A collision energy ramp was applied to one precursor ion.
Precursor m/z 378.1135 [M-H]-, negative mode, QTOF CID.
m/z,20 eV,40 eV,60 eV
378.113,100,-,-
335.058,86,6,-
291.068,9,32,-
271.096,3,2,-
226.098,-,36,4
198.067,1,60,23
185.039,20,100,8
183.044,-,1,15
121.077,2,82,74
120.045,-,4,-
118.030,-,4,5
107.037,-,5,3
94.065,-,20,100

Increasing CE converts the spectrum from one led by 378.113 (C17H20N3O5S-) to one led by 94.065 (C6H8N-).
Annotate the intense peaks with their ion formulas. 335.058 C14H13N3O5S-; 185.039 C7H9N2O2S-; 121.077 C7H9N2-; 94.065 C6H8N-
What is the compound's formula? C17H21N3O5S
Translate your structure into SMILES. CC(C)Oc1c(NS(=O)(=O)c2c(C3CC3)cnn2C)cccc1C(=O)O
